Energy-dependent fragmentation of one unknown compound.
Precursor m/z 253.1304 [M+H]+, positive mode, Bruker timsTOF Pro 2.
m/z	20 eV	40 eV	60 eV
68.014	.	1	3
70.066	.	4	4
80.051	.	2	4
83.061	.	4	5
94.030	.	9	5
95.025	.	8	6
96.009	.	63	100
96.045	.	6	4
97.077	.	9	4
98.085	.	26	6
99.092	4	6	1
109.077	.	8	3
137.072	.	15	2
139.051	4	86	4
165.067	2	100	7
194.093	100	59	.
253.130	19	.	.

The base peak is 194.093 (C9H12N3O2+) when the collision energy is low and 96.009 (C4H2NO2+) when it is high.
Question: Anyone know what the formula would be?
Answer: C11H16N4O3
Question: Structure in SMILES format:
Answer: CNC(=O)CN1CCN(C(=O)c2ccon2)CC1
Question: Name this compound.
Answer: N-methyl-2-[4-(1,2-oxazole-3-carbonyl)piperazin-1-yl]acetamide
